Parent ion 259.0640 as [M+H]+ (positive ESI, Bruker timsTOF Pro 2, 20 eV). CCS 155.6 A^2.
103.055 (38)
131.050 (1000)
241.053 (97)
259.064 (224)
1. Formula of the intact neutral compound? C14H11ClN2O
2. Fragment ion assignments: 241.053 C14H10ClN2+, 131.050 C9H7O+, 103.055 C8H7+
3. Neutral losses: H2O (water) to 241.053
4. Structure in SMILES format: C=Cc1ccc(C(=O)Nc2ncccc2Cl)cc1
